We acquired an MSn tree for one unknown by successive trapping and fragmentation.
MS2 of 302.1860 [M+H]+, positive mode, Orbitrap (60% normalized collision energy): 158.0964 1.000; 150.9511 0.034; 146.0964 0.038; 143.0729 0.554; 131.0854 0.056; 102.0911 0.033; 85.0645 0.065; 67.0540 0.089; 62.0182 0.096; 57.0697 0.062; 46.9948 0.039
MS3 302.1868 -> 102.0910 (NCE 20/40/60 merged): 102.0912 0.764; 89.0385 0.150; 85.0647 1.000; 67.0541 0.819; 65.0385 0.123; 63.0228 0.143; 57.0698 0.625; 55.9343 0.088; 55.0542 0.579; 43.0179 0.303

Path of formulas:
C17H24N3O2+ -(C12H12N2O)-> C5H12NO+
Molecular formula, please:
C17H23N3O2
Can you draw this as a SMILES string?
Cc1cccc2[nH]cc(CCNC(=O)NC3CCOCC3)c12
